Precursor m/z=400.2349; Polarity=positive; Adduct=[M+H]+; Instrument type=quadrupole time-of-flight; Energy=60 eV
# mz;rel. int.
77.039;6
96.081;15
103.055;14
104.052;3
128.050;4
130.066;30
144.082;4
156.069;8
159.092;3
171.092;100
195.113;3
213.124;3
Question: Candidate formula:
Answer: C21H29N5O3
Question: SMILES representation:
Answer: Cc1nn(-c2ccccc2)cc1CNC(=O)N1CCCC(O)(CC(=O)N(C)C)C1
